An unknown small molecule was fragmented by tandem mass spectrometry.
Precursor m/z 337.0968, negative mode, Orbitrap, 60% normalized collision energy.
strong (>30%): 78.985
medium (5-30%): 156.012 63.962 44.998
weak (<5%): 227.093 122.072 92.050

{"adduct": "[M+HCOO]-", "neutral_mass": "292.0994", "precursor_ion": "C14H17N4O4S-", "fragments": "156.012 C6H6NO2S-, 92.050 C6H6N-, 78.985 CH3O2S-, 63.962 O2S-", "formula": "C13H16N4O2S", "rdbe": "8", "groups": "sulfone; pyridine; pyrimidine", "smiles": "CCc1cc(NCc2ccc(S(C)(=O)=O)nc2)ncn1"}
